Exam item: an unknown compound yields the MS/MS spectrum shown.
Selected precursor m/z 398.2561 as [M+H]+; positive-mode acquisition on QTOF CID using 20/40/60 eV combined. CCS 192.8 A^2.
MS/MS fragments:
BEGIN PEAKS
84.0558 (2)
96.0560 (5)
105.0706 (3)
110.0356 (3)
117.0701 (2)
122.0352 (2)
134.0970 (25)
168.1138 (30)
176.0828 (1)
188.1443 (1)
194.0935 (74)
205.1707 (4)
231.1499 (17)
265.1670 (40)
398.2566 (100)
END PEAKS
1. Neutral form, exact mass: 397.2478
2. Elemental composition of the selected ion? C22H32N5O2+
3. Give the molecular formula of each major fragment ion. 265.1670 C13H21N4O2+, 231.1499 C14H19N2O+, 194.0935 C9H12N3O2+, 168.1138 C8H14N3O+, 134.0970 C9H12N+
4. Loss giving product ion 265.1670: C9H11N
5. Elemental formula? C22H31N5O2
6. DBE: 10
7. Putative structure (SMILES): CC(C)(CNC(=O)Nc1ccnn1CC1CCOC1)N1CCc2ccccc2C1
8. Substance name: 1-[2-methyl-2-(1,2,3,4-tetrahydroisoquinolin-2-yl)propyl]-3-{1-[(oxolan-3-yl)methyl]-1H-pyrazol-5-yl}urea
